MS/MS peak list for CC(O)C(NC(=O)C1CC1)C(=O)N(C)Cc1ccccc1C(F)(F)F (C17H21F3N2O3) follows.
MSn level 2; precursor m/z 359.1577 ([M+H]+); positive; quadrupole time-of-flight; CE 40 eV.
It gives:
STRONG [over 30%]: 159.0420,190.0846
MEDIUM [5 to 30%]: 124.0754,142.0862,150.0715,150.0848,190.0787,219.0705
